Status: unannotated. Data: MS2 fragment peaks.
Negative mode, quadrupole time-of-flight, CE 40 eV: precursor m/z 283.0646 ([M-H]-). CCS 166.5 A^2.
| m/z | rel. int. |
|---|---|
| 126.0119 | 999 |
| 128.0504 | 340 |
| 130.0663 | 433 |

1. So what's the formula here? C16H13ClN2O
2. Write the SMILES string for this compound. O=C(Cc1c[nH]c2ccccc12)Nc1cccc(Cl)c1
3. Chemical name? N-(3-chlorophenyl)-2-(1H-indol-3-yl)acetamide
